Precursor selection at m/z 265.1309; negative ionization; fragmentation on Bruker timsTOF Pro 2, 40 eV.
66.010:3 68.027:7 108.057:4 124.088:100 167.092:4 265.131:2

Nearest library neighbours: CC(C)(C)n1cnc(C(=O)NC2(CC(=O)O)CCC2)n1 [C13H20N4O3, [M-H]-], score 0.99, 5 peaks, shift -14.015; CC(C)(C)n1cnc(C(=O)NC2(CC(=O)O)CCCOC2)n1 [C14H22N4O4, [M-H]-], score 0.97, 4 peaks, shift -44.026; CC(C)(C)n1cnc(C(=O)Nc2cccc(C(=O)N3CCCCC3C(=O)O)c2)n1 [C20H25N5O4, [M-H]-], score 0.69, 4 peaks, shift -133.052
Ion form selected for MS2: [M-H]-
Identify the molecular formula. C12H18N4O3
Precursor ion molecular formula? C12H17N4O3-
Main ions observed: 167.092 C7H11N4O-; 124.088 C6H10N3-; 108.057 C5H6N3-; 68.027 C2H2N3-; 66.010 C2N3-
Proposed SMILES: O=C(NCC1(C(=O)O)CC1)c1ncn(C(C)(C)C)n1
